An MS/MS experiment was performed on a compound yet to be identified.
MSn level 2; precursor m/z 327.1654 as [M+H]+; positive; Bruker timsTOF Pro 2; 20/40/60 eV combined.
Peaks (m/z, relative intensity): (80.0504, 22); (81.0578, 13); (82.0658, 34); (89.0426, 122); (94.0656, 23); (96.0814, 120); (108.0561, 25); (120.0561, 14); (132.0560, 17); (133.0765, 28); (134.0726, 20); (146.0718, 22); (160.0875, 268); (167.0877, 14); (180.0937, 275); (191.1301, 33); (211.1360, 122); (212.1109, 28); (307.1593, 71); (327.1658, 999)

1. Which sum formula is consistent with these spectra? C15H23FN4OS
2. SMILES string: CCC(SC)C(=O)N(C)CC1CC(F)CN1c1ccncn1
